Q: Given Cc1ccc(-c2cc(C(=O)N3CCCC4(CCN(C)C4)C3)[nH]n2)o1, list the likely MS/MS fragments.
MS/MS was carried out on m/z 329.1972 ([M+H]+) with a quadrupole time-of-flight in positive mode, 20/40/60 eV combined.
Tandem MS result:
over 30%: 175.051 / 329.198 | 5 to 30%: 94.066 / 110.097 / 119.050 / 120.045 / 122.097 / 153.139 | up to 5%: 91.055 / 95.086 / 96.082 / 124.112 / 155.155 / 161.072 / 177.066 / 268.145 / 311.187
Collision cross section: 184.7
